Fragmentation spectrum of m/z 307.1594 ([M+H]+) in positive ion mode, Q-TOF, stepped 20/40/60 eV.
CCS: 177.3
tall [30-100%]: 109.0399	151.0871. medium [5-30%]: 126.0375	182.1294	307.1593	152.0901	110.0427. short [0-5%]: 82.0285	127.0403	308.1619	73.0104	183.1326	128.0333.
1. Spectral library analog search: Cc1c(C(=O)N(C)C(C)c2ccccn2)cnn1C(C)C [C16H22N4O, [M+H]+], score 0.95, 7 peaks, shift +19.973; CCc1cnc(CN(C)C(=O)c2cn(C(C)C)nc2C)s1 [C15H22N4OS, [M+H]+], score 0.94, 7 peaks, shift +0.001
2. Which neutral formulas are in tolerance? C15H22N4OS (+2.3 ppm), C10H17F3N8 (-2.3 ppm), C14H24ClFN2O2 (+3.6 ppm), C9H22ClF3N6 (-8.3 ppm), C15H19FN4O2 (+9.5 ppm); 26 CHNOPSFCl formulas within 10 ppm
3. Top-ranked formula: C15H22N4OS
4. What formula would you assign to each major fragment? 182.1294 C9H16N3O+; 151.0871 C8H11N2O+; 126.0375 C6H8NS+; 109.0399 C5H5N2O+
5. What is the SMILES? Cc1cnc(CCN(C)C(=O)c2cn(C(C)C)nc2C)s1
